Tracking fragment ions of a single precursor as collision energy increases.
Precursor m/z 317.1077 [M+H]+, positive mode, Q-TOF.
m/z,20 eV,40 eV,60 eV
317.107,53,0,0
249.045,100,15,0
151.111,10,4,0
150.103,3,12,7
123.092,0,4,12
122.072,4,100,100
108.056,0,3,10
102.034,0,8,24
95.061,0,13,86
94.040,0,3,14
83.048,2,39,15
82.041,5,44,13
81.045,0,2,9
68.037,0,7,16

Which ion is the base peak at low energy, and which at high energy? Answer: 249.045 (C10H9N4O2S+) and 122.072 (C6H8N3+), respectively.
FRAGMENTS: 249.045 C10H9N4O2S+; 150.103 C8H12N3+; 122.072 C6H8N3+; 108.056 C5H6N3+; 102.034 C7H4N+; 94.040 C4H4N3+; 82.041 C3H4N3+; 68.037 C3H4N2+
FORMULA: C15H16N4O2S
SMILES: N#Cc1cccc(S(=O)(=O)N(c2cn[nH]c2)C2CCCC2)c1
NAME: 3-cyano-N-cyclopentyl-N-(1H-pyrazol-4-yl)benzene-1-sulfonamide
